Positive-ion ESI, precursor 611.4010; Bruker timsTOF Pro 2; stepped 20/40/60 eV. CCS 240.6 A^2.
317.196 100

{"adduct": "[2M+Na]+", "neutral_mass": "294.2056", "formula": "C15H26N4O2"}
